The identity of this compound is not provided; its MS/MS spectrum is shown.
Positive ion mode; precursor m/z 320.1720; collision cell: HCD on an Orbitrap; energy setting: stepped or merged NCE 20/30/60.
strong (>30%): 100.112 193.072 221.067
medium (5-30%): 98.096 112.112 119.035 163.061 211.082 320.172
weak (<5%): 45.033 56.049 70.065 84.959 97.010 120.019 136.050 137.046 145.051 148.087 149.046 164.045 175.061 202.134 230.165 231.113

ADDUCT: [M+H]+
NEUTRAL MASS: 319.1644
FRAGMENTS: 221.067 C9H9N4O3+; 193.072 C8H9N4O2+; 100.112 C6H14N+
FORMULA: C15H21N5O3
SMILES: CC1CCN(C(=O)Cn2cnc3c(cnn3CCO)c2=O)CC1
